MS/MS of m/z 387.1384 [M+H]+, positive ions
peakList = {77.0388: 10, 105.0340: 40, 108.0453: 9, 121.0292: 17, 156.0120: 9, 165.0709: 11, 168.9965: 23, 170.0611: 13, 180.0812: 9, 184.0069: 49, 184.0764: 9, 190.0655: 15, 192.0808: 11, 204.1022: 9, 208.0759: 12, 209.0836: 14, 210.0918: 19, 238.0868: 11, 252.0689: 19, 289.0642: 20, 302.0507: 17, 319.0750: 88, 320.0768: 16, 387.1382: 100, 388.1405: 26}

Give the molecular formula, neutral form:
C20H22N2O4S
Which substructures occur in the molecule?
amide, sulfonamide, benzene ring
Identify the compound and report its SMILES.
O=C(Nc1ccc2c(c1)COC2)c1cccc(S(=O)(=O)NC2CCCC2)c1
Instrument:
Bruker timsTOF Pro 2
CE:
stepped 20/40/60 eV
Collision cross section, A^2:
205.8
